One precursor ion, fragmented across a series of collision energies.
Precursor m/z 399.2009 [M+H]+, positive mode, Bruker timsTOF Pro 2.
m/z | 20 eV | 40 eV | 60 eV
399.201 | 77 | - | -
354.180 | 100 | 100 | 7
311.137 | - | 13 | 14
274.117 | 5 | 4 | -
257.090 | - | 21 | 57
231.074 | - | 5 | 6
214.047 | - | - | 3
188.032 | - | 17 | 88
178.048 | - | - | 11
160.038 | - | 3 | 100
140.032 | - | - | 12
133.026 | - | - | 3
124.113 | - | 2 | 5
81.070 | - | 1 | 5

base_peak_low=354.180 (C18H23F3N3O+); base_peak_high=160.038 (C7H5F3N+)
1. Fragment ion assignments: 354.180 C18H23F3N3O+, 311.137 C16H18F3N2O+, 257.090 C12H12F3N2O+, 188.032 C8H5F3NO+, 160.038 C7H5F3N+
2. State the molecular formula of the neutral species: C19H25F3N4O2
3. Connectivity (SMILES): Cc1ncc(C(F)(F)F)cc1C(=O)N1CCN(C2(C(N)=O)CCCCC2)CC1
